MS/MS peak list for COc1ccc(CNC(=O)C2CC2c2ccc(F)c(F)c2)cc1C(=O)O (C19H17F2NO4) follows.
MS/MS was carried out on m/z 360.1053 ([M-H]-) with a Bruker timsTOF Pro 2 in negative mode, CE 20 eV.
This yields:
Ion m/z    Height     assignment
--------------------------------
127.037    5          C7H5F2-
134.062    4          C8H8NO-
153.053    27         C9H7F2-
181.048    5          C10H7F2O-
196.059    8          C10H8F2NO-
286.105    4          C17H14F2NO-
316.116    100        C18H16F2NO2-
360.105    5          C19H16F2NO4-
Ion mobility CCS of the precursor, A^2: 182.4
